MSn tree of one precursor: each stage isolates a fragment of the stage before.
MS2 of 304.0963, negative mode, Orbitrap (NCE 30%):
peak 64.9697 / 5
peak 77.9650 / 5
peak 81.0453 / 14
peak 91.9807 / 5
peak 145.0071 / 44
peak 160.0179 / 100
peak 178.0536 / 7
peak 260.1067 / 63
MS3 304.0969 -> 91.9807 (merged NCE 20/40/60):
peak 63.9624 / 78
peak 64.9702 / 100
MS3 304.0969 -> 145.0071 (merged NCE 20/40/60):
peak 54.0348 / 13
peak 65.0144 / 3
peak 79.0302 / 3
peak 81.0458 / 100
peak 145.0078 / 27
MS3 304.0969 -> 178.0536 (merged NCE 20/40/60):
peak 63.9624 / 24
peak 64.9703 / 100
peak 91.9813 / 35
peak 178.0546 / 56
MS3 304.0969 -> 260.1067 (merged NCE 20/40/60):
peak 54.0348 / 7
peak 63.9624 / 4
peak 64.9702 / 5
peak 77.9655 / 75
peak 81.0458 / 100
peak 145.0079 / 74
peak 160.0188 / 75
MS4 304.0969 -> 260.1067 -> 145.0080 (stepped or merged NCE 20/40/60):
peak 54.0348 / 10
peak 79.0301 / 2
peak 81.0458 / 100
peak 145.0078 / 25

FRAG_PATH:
C11H18N3O5S- -(C10H16N2O3)-> CH2NO2S-
C11H18N3O5S- -(C7H13NO3)-> C4H5N2O2S-
C11H18N3O5S- -(C5H6N2O2)-> C6H12NO3S-
C11H18N3O5S- -(CO2)-> C10H18N3O3S- -(C6H13NO)-> C4H5N2O2S-
ADDUCT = [M-H]-
FORMULA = C11H19N3O5S
SMILES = CC(C)C(C)(O)CNS(=O)(=O)c1cnn(CC(=O)O)c1
